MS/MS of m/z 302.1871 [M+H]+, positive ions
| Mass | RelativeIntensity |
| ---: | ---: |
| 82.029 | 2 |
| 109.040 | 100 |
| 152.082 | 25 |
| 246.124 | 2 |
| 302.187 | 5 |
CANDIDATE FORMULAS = C9H25ClFN7O (+1.7 ppm), C17H23N3O2 (+2.6 ppm), C15H28NO3P (-2.8 ppm), C10H20FN9O (+7.8 ppm); 15 CHNOPSFCl formulas within 10 ppm
FORMULA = C17H23N3O2
FRAGMENTS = 152.082 C7H10N3O+, 109.040 C5H5N2O+
SMILES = Cn1cc(C(=O)NCCOc2ccc(C(C)(C)C)cc2)cn1
INSTRUMENT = Bruker timsTOF Pro 2
COLLISION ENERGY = stepped 20/40/60 eV
CCS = 183.4
